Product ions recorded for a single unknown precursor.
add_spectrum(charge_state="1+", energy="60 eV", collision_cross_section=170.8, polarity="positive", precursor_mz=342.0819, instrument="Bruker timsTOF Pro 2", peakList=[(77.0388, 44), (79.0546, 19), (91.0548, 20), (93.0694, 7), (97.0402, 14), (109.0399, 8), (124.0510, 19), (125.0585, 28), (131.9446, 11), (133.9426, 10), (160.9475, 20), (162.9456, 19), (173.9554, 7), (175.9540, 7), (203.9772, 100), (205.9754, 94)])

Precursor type [M+H]+; M(neutral) = 342.0819 - 1.0073 = 341.0746 Da.
The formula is C14H20BrN3O2 (+2.2 ppm, RDBE 6).
Which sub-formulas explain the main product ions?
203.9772 C5H7BrN3O+, loss of C9H14O
124.0510 C5H6N3O+, loss of C9H15BrO
109.0399 C5H5N2O+, loss of C9H16BrNO
93.0694 C7H9+, loss of C7H12BrN3O2
91.0548 C7H7+, loss of C7H14BrN3O2
79.0546 C6H7+, loss of C8H14BrN3O2
77.0388 C6H5+, loss of C8H16BrN3O2
Annotated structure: 4-bromo-5-({[2-(hydroxymethyl)spiro[3.3]heptan-2-yl]methyl}amino)-2-methyl-2,3-dihydropyridazin-3-one (C14H20BrN3O2), Cn1ncc(NCC2(CO)CC3(CCC3)C2)c(Br)c1=O
